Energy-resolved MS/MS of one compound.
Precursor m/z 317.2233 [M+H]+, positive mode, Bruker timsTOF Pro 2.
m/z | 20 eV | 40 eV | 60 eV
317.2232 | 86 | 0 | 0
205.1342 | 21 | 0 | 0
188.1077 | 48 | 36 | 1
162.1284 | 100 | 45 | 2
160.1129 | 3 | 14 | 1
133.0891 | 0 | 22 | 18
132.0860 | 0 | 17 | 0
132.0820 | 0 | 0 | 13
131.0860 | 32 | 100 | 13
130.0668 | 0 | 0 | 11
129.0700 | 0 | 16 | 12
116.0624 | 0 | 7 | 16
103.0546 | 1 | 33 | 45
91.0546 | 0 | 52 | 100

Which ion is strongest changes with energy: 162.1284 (C11H16N+) at the low end, 91.0546 (C7H7+) at the high end.
fragments: 205.1342 C12H17N2O+, 188.1077 C12H14NO+, 162.1284 C11H16N+, 160.1129 C11H14N+, 133.0891 C9H11N+, 132.0820 C9H10N+, 131.0860 C10H11+, 130.0668 C9H8N+
formula: C19H28N2O2
smiles: CN(CC1(c2ccccc2)CC1)C(=O)NC1CCCC1CCO
